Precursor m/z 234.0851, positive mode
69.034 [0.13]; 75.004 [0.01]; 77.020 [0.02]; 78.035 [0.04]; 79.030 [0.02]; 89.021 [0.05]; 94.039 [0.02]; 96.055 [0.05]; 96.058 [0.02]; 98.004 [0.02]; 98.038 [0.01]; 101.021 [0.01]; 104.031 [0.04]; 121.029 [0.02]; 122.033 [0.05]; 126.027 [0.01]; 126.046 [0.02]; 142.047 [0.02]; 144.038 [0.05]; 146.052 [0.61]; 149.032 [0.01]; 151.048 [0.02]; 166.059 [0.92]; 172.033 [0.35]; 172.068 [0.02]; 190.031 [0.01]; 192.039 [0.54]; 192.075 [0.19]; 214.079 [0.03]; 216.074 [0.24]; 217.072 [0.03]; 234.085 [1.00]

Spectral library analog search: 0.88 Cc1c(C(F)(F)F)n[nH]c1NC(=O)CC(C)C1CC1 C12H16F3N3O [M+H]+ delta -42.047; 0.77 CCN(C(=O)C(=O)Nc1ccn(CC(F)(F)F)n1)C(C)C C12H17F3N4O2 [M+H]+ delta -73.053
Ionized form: [M+H-CH3OH]+
Formula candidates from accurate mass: C10H14F3N3O2 (+0.9 ppm), C11H18F2NO2P (-1.1 ppm), C13H13F2N3O (+5.2 ppm), C16H12FN3 (+9.5 ppm); 15 CHNOPSFCl formulas within 10 ppm
Molecular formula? C10H14F3N3O2
Fragment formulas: 216.074 C9H9F3N3+; 192.075 C7H9F3N3+; 192.039 C6H5F3N3O+; 172.033 C6H4F2N3O+; 166.059 C5H7F3N3+; 146.052 C5H6F2N3+; 122.033 C5H4N3O+; 69.034 C4H5O+
Calc. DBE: 4
Inferred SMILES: CCC(OC)C(=O)Nc1[nH]nc(C(F)(F)F)c1C
Which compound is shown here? 2-methoxy-N-[4-methyl-3-(trifluoromethyl)-1H-pyrazol-5-yl]butanamide
Which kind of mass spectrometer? Bruker timsTOF Pro 2
Which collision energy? 20/40/60 eV combined
Collision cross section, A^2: 143.3
